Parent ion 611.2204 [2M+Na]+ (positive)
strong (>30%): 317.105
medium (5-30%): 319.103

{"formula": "C13H18N4O2S", "instrument": "Bruker timsTOF Pro 2", "collision_energy": "20/40/60 eV combined", "ccs": "251.5"}
